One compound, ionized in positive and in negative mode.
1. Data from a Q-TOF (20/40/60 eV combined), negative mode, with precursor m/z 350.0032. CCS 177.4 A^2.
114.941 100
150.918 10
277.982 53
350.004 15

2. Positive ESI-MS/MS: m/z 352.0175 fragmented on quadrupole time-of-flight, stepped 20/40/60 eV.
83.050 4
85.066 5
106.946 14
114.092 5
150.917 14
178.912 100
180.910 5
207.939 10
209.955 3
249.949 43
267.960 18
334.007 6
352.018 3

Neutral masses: 351.0105 from 350.0032 as [M-H]-, 351.0102 from 352.0175 as [M+H]+.
formula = C13H15Cl2NO4S
fragments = from the [M-H]- precursor, 277.982 C10H10Cl2NO2S-, 150.918 C4HCl2S-, 114.941 C4ClS-
smiles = O=C(O)CCN(C(=O)c1cc(Cl)sc1Cl)C1CCOCC1
name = 3-[1-(2,5-dichlorothiophen-3-yl)-N-(oxan-4-yl)formamido]propanoic acid
